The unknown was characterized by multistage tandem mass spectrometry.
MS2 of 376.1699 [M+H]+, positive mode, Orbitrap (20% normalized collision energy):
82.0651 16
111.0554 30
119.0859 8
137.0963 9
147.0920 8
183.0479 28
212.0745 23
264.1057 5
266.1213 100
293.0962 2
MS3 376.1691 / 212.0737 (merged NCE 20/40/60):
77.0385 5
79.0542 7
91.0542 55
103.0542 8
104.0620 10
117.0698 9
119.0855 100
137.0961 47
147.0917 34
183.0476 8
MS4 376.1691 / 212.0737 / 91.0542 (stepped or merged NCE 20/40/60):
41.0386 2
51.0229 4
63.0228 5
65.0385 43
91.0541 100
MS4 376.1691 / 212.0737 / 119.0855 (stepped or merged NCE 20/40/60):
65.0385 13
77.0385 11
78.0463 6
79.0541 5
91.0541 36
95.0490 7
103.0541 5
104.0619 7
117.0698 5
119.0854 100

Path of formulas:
C19H26N3O3S+, minus C9H12N2O gives C10H14NO2S+, minus CH3NO2S gives C9H11+
formula	C19H25N3O3S
smiles	Cc1cnc(OC2CCN(S(=O)(=O)c3c(C)cc(C)cc3C)CC2)nc1
